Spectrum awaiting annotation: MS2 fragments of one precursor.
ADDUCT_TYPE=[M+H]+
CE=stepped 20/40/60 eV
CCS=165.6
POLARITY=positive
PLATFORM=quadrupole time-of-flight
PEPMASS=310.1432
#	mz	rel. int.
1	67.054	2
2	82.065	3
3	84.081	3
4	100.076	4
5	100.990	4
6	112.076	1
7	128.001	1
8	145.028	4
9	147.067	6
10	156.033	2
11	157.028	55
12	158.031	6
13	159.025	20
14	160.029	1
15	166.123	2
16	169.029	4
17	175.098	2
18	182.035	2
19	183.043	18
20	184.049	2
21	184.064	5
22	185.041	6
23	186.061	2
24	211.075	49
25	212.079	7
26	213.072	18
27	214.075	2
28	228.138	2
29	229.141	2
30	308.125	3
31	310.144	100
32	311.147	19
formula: C14H20ClN5O
smiles: Nc1ncnc(N2CCCC(N3CCCCC3=O)C2)c1Cl
name: 1'-(6-amino-5-chloropyrimidin-4-yl)-[1,3'-bipiperidin]-2-one
